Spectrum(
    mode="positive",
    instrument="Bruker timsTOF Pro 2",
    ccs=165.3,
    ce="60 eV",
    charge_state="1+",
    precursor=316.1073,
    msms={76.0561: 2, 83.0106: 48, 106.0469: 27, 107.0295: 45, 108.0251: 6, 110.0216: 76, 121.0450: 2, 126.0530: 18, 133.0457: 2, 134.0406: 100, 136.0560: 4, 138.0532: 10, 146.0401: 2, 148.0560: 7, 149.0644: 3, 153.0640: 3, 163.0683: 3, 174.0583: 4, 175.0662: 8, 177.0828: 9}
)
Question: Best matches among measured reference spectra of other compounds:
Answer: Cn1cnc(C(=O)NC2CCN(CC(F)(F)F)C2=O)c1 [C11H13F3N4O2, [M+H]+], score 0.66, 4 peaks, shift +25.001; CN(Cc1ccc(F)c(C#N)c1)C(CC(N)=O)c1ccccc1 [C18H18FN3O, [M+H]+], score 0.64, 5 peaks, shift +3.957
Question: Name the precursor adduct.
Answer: [M+H]+
Question: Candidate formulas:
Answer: C14H13F4N3O (+1.7 ppm), C17H12F3N3 (+5.4 ppm), C10H22ClN3O4S (-6.1 ppm); 49 CHNOPSFCl formulas within 10 ppm
Question: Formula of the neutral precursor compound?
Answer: C14H13F4N3O
Question: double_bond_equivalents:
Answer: 8
Question: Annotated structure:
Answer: N#Cc1ccc(F)cc1CN1CCN(CC(F)(F)F)C(=O)C1
